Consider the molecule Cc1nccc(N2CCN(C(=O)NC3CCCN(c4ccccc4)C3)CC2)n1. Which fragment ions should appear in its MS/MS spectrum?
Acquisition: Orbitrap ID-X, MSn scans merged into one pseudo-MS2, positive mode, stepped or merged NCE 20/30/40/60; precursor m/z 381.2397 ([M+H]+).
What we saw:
77.0385 104 C6H5+
95.0491 117 C6H7O+
104.0494 397 C7H6N+
118.0651 92 C8H8N+
130.0651 66 C9H8N+
132.0808 333 C9H10N+
136.0869 107 C7H10N3+
158.0964 87 C11H12N+
160.1121 783 C11H14N+
179.1292 387 C9H15N4+
203.1180 999 C12H15N2O+
381.2391 57 C21H29N6O+
